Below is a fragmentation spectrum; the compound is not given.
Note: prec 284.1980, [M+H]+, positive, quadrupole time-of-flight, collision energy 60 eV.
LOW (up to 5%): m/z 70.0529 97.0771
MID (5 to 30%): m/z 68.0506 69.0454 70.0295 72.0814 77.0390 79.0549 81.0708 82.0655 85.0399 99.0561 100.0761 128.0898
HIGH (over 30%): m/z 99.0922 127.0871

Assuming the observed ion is [M+H]+, M is 284.1980 - 1.0073 = 283.1907 Da.
10 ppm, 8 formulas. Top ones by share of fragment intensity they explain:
C14H25N3O3 +4.0 ppm, 98%
C12H22FN7 -4.8 ppm, 90%
C8H26N7O2P +7.6 ppm, 24%
C9H23F2N7O -8.8 ppm, 30%
The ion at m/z 99.0561 discriminates the candidates: C14H25N3O3 gives C4H7N2O+, while C12H22FN7 offers no subformula.
Most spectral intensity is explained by C14H25N3O3; it sits at +4.0 ppm with RDBE 4.
Annotated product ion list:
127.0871 C6H11N2O+, loss of C8H15NO2
99.0922 C5H11N2+, loss of C9H15NO3
99.0561 C4H7N2O+, loss of C10H19NO2
82.0655 C5H8N+, loss of C9H18N2O3
81.0708 C6H9+, loss of C8H17N3O3
79.0549 C6H7+, loss of C8H19N3O3
68.0506 C4H6N+, loss of C10H20N2O3
Which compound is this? 4-ethyl-N-[1-(1-methoxycyclobutyl)ethyl]-3-oxopiperazine-1-carboxamide, C14H25N3O3, SMILES CCN1CCN(C(=O)NC(C)C2(OC)CCC2)CC1=O.
